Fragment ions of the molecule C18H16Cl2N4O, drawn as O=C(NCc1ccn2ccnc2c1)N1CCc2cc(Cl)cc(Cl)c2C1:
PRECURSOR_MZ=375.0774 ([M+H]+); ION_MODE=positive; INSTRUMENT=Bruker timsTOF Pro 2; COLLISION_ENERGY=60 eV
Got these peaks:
Intense [over 30%]: [132.069 [C8H8N2+] / 174.067]
Moderate [5 to 30%]: [131.062]
Faint [up to 5%]: [146.072 / 118.053 [C7H6N2+]]
CCS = 178.3
